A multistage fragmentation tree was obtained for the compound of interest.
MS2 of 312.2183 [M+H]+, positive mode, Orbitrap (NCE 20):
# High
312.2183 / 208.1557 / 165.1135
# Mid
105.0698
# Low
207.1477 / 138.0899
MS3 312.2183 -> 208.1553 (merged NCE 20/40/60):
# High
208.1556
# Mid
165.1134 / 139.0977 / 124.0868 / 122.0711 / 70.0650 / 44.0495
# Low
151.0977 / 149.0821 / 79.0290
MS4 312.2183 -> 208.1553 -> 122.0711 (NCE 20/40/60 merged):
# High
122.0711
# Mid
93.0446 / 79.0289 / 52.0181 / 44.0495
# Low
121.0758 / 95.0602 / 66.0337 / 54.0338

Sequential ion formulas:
C18H26N5+ -(C8H8)-> C10H18N5+ -(C4H10N2)-> C6H8N3+
{"formula": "C18H25N5", "smiles": "CC(c1ccccc1)N1CCN(c2ccc(N(C)C)nn2)CC1"}
